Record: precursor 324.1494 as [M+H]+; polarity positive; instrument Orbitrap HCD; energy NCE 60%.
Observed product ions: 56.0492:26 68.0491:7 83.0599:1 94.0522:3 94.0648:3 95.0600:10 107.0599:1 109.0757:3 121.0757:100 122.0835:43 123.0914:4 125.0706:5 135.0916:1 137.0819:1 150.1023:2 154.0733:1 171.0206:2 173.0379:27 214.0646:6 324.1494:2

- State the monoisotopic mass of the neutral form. 323.1416
- Which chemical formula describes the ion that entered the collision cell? C14H22N5O2S+
- Assign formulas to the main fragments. 173.0379 C6H9N2O2S+; 122.0835 C7H10N2+; 121.0757 C7H9N2+; 95.0600 C5H7N2+; 56.0492 C3H6N+
- Formula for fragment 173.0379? C6H9N2O2S+
- Anyone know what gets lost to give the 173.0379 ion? C8H13N3
- Formula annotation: C14H21N5O2S
- In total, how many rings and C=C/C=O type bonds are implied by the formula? 7
- Substructures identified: sulfonamide; pyrazole
- What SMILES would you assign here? Cc1cnn(CC2CN(S(=O)(=O)c3c(C)nn(C)c3C)C2)c1
- What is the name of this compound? 1,3,5-trimethyl-4-({3-[(4-methyl-1H-pyrazol-1-yl)methyl]azetidin-1-yl}sulfonyl)-1H-pyrazole
